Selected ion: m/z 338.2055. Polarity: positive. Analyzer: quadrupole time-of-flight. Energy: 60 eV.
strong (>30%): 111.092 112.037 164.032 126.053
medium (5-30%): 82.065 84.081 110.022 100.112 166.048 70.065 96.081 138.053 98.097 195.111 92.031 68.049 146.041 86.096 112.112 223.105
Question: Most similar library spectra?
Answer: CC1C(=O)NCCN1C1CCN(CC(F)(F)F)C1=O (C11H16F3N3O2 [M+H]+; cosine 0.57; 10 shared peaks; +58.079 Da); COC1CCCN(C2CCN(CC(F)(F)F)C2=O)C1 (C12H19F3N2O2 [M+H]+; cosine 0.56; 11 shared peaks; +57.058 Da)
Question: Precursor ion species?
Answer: [M+H]+
Question: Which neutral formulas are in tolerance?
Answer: C16H30F2NO2P (0.0 ppm), C10H24FN9O3 (-1.2 ppm), C15H26F3N3O2 (+1.5 ppm), C18H25F2N3O (+4.9 ppm); 25 CHNOPSFCl formulas within 10 ppm
Question: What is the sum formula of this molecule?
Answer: C15H26F3N3O2
Question: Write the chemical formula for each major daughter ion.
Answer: 164.032 C6H5F3NO+; 112.037 C3H5F3N+; 111.092 C6H11N2+
Question: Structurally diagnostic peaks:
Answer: 70.065 = pyrrolinium (proline/pyrrolidine immonium)
Question: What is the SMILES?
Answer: CC(C)(O)CN1CCCN(C2CCN(CC(F)(F)F)C2=O)CC1
Question: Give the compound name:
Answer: 3-[4-(2-hydroxy-2-methylpropyl)-1,4-diazepan-1-yl]-1-(2,2,2-trifluoroethyl)pyrrolidin-2-one
